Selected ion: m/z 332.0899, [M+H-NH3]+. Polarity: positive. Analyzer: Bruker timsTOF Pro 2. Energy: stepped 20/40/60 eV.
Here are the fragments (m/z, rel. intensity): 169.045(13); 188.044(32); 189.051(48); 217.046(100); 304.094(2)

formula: C18H15F3N2O2
groups: amide; benzene ring; pyrrolidine; aryl fluoride
smiles: NC(=O)C1CC(F)CN1C(=O)c1cccc(-c2c(F)cccc2F)c1
